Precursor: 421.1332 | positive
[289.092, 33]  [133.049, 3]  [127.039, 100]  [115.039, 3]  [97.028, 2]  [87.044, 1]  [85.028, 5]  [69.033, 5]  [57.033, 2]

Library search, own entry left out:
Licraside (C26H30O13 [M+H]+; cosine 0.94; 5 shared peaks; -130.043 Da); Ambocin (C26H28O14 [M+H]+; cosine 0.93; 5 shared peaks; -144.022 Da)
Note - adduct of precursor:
[M+H]+
Which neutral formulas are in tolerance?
C17H24O12 (-2.0 ppm), C9H22ClF5N8OS (+3.2 ppm), C18H28O7S2 (-4.1 ppm); 110 CHNOPSFCl formulas within 5 ppm
Composition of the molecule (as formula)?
C17H24O12
Compute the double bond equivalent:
6
Compound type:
Carbohydrates and carbohydrate conjugates
Please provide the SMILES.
Cc1occc(=O)c1OC1OC(COC2OCC(O)(CO)C2O)C(O)C(O)C1O
Instrument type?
Orbitrap ID-X
Which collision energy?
merged NCE 15/20/60
